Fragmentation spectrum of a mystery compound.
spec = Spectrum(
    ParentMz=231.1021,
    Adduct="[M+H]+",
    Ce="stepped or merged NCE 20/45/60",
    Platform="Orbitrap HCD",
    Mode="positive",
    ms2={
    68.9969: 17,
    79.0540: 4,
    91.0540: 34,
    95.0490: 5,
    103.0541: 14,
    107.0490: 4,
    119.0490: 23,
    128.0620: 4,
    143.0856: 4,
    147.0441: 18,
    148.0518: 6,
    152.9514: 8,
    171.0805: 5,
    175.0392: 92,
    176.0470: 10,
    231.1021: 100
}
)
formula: C14H14O3
smiles: CC(C)=CCc1cc2ccc(=O)oc2cc1O
name: Demethylsuberosin
